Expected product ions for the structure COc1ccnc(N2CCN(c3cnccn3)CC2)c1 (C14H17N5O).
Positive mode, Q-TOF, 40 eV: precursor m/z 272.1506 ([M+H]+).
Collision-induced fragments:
large, above 30% of base peak:
151.0875 / 122.0725
medium, 5-30%:
108.0454 / 95.0613 / 177.1034 / 136.0644 / 108.0695 / 79.0304
small, below 5%:
148.0876 / 119.0615 / 149.0719 / 162.0797 / 135.0561 / 93.0219
CCS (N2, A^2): 165.2
